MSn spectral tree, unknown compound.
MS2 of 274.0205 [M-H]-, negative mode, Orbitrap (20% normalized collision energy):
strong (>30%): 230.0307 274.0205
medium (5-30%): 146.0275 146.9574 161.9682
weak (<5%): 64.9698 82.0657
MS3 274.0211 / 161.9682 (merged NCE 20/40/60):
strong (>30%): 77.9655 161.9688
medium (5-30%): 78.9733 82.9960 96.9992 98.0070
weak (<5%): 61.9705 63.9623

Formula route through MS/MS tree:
C10H12NO4S2-, minus C6H8O2 gives C4H4NO2S2-
Give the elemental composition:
C10H13NO4S2
Structure, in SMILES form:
O=C(O)C1CCN(S(=O)(=O)c2ccsc2)CC1
